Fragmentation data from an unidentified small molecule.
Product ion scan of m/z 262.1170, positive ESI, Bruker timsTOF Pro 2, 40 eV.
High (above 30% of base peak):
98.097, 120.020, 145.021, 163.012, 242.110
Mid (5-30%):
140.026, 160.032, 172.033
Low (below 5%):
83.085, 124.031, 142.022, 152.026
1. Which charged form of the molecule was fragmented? [M+H]+
2. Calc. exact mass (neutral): 261.1089
3. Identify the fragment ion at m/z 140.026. C5H3FN3O+
4. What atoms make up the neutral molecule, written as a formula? C11H14F3N3O
5. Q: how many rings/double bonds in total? 5
6. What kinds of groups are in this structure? amide; pyrazole; trifluoromethyl
7. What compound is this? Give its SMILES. O=C(c1cn[nH]c1C(F)(F)F)N1CCCCCC1
